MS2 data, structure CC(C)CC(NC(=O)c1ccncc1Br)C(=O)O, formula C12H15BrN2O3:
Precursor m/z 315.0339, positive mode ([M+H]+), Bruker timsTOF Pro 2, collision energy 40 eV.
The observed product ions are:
strong (>30%): 119.061 156.953 [C5H4BrN+] 157.960 [C5H5BrN+] 161.108 [C10H13N2+] 269.029 [C11H14BrN2O+]
medium (5-30%): 78.034 [C5H4N+] 79.042 [C5H5N+] 146.086 147.055 [C8H7N2O+] 158.957 171.092 [C11H11N2+] 173.956 184.948 [C6H4BrNO+] 185.955 [C6H5BrNO+] 189.103 [C11H13N2O+] 198.987 [C7H8BrN2+] 200.966 [C6H6BrN2O+] 212.966 [C7H6BrN2O+] 241.034 [C10H14BrN2+]
weak (<5%): 148.063 [C8H8N2O+]
